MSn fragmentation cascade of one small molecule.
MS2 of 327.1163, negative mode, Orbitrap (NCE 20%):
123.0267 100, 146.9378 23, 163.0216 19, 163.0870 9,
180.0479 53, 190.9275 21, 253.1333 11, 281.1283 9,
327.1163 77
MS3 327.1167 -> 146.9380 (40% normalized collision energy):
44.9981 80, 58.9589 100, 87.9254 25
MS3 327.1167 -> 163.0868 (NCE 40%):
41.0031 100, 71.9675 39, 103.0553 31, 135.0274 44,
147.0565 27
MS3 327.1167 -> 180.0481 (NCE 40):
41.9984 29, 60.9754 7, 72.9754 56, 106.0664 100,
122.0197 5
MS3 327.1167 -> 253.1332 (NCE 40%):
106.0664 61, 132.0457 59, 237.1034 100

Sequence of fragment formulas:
C18H19N2O2S- -(C9H8OS)-> C9H11N2O-
C18H19N2O2S- -(C9H9NO)-> C9H10NOS-
{"adduct": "[M-H]-", "formula": "C18H20N2O2S", "smiles": "COc1cc(C=NNC(=O)CSc2ccccc2C)ccc1C", "name": "N'-(3-methoxy-4-methylbenzylidene)-2-[(2-methylphenyl)sulfanyl]acetohydrazide"}
